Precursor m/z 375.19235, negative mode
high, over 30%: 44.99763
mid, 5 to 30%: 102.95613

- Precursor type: [M+HCOO]-
- Which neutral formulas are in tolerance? C19H26N2O3 (-0.6 ppm), C11H28ClFN6O2 (-1.5 ppm), C15H30F3O2P (+1.8 ppm), C14H26F4N2O2 (+3.4 ppm), C12H23FN8O2 (+4.1 ppm); 15 CHNOPSFCl formulas within 5 ppm
- Suggest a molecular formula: C19H26N2O3
- What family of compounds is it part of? Benzoxazolones
- Enter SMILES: CC1CC(NC(=O)CCn2c(=O)oc3ccccc32)CC(C)(C)C1
- MS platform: Orbitrap ID-X
- Collision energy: NCE 15
